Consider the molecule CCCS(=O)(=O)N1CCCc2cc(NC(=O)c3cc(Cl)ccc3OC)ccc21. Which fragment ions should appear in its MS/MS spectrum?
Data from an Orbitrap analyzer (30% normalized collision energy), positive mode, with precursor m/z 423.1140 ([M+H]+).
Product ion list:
strong (>30%): 169.0051 [C8H6ClO2+] 315.0897 [C17H16ClN2O2+]
medium (5-30%): 316.0971
weak (<5%): 423.1142 [C20H24ClN2O4S+]
